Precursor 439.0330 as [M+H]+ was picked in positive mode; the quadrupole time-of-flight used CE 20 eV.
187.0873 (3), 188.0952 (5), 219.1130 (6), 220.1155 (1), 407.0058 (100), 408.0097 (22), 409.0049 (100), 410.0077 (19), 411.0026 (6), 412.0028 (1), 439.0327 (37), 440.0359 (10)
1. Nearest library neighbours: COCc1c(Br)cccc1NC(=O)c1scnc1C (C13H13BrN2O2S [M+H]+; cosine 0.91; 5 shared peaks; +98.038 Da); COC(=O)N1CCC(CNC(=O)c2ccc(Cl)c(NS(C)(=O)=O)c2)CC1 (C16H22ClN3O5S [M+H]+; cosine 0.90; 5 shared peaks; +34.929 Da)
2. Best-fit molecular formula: C18H19BrN2O4S
3. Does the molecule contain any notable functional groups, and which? lactam; methoxy; aniline nitrogen; sulfonamide; benzene ring; aryl bromide
4. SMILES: COCCN1C(=O)CCc2cc(NS(=O)(=O)c3ccccc3Br)ccc21
